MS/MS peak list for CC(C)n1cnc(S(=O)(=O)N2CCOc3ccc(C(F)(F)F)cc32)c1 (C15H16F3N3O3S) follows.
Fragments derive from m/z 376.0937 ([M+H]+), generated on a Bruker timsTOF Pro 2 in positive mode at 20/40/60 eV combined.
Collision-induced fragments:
130.9918 (3), 134.0612 (4), 157.0439 (4), 173.0394 (15), 174.0518 (5, C8H7F3N+), 175.0464 (5), 188.0324 (36, C8H5F3NO+), 202.0485 (13), 203.0562 (100), 356.0885 (36, C15H16F2N3O3S+), 376.0949 (24, C15H17F3N3O3S+)
Collision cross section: 177.5
